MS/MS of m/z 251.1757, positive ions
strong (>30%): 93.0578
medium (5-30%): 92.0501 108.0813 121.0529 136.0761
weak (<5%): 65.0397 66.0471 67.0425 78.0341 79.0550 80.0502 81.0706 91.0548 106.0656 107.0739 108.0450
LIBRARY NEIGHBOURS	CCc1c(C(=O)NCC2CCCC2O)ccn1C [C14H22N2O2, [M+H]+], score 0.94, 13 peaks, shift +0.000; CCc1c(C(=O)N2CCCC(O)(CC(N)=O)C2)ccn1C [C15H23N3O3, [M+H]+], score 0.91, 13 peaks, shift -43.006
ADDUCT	[M+H]+
NEUTRAL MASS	250.1681
FORMULA	C14H22N2O2
NAME	2-ethyl-N-[(1R,2S)-2-(methoxymethyl)cyclobutyl]-1-methyl-1H-pyrrole-3-carboxamide
SMILES	C1CC(COC)C1NC(=O)c1ccn(C)c1CC
INSTRUMENT	Bruker timsTOF Pro 2
COLLISION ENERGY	60 eV
CCS	157.6
